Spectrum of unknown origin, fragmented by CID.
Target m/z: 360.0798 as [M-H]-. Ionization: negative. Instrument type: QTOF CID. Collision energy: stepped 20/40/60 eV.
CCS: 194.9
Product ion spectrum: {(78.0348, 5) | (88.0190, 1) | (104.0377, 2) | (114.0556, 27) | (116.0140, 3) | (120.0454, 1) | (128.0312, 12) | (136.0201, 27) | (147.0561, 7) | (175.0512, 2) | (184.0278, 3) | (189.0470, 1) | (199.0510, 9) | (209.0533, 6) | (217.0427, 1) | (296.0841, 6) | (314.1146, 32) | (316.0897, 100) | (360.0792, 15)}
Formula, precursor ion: C17H12F2N3O4-. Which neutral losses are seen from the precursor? CO2 (carbon dioxide) to 316.0897. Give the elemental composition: C17H13F2N3O4. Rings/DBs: 12. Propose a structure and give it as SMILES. O=C(NC1CCN(c2c(F)cccc2F)C1=O)c1ccc(C(=O)O)nc1.
